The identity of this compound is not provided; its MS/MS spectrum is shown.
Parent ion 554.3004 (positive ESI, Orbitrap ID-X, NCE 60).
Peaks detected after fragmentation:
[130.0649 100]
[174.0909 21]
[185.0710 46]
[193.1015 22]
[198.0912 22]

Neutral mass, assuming [M+H-2H2O]+: 554.3004 + 35.0139 = 589.3143 Da.
Exam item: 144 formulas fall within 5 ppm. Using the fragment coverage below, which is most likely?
C29H44ClN7O4 -0.1 ppm, 100%
C28H44N7O5P +0.2 ppm, 100%
C34H43N3O6 -1.6 ppm, 100%
Fragment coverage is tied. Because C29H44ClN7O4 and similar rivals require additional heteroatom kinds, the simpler C34H43N3O6 is chosen (-1.6 ppm; RDBE 15).
Peak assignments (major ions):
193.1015 C15H13+, loss of C19H27N3O4
185.0710 C11H9N2O+, loss of C23H31NO3
130.0649 C9H8N+, loss of C25H32N2O4; indolylmethyl (quinolinium)
Each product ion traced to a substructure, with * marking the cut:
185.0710 *C(=O)NC(*)Cc1c[nH]c2ccccc12
130.0649 *Cc1c[nH]c2ccccc12
Answer: C34H43N3O6, CC(=O)NC1CC(=O)C23C(=O)NC(Cc4c[nH]c5ccccc45)C2C(C)=C(C)C(O)C3C=CCC(C)C=C(C)C(O)C1O
